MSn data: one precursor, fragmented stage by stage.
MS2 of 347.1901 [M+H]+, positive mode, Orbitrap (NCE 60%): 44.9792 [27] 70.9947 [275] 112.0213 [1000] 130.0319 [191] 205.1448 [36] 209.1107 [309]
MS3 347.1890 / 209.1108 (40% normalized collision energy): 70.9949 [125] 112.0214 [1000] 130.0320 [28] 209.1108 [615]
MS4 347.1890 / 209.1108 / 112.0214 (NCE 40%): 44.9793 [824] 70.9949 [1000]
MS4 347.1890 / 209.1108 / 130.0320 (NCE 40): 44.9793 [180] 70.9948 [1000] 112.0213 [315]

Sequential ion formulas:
C18H27N4OS+, minus C7H10N2O gives C11H17N2S+, minus C6H11N gives C5H6NS+
Q: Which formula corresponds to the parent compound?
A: C18H26N4OS
Q: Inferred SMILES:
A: Cc1nc(C)c(C)c(OCC2CCN(Cc3csc(C)n3)CC2)n1
